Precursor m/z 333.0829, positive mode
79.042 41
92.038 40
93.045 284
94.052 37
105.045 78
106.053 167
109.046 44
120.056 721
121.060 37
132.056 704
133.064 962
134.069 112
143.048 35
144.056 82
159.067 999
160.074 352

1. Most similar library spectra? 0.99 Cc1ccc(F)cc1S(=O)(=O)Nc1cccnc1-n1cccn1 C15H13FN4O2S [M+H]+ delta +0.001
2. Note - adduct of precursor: [M+H]+
3. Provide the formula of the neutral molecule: C15H13FN4O2S
4. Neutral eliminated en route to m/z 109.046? C8H8N4O2S
5. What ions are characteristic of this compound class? 109.046 = fluorobenzyl
6. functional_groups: sulfonamide; benzene ring; pyridine; pyrazole; aryl fluoride
7. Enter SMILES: Cc1ccc(S(=O)(=O)Nc2cccnc2-n2cccn2)cc1F
8. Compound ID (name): 3-fluoro-4-methyl-N-[2-(1H-pyrazol-1-yl)pyridin-3-yl]benzene-1-sulfonamide
9. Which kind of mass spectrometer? Bruker timsTOF Pro 2
10. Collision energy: 60 eV
